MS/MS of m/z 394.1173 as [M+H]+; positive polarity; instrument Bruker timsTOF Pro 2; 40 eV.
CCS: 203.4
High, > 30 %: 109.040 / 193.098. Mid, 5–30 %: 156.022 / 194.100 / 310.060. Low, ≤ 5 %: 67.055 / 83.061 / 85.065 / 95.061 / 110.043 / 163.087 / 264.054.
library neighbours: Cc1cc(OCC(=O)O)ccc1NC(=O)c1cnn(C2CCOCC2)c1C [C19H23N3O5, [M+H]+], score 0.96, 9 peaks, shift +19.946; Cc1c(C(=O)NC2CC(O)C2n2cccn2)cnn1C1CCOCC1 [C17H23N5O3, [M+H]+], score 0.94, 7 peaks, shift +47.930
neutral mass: 393.1091
formula: C18H20ClN3O5
groups: carboxylic acid, amide, benzene ring, pyrazole, aryl chloride
smiles: Cc1c(C(=O)Nc2ccc(OCC(=O)O)c(Cl)c2)cnn1C1CCOCC1
